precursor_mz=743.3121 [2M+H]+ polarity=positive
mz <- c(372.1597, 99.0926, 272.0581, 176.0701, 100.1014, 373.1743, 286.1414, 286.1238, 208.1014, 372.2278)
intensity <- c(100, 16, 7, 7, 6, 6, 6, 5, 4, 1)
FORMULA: C16H25N3O5S
FRAGMENTS: 272.0581 C11H14NO5S+, 176.0701 C10H10NO2+, 100.1014 C5H12N2+, 99.0926 C5H11N2+
SMILES: COc1ccc(S(=O)(=O)N2CCN(C)CC2)cc1NC(=O)C(C)OC
INSTRUMENT: Bruker timsTOF Pro 2
COLLISION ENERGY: 60 eV
CCS: 273.1
